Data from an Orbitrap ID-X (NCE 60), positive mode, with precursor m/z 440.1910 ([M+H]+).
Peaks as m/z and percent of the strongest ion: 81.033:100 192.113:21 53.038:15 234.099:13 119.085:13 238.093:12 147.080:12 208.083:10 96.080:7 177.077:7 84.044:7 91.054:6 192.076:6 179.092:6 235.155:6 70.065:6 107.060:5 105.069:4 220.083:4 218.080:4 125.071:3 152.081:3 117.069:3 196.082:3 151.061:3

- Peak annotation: 238.093 C9H12N5O3+; 234.099 C10H12N5O2+; 119.085 C9H11+; 81.033 C5H5O+; 53.038 C4H5+
- What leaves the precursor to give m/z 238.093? C13H14O2
- Chemical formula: C22H25N5O5
- Elucidated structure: Cc1ccccc1OCC(O)Cn1c(NCc2ccco2)nc2c1c(=O)n(C)c(=O)n2C
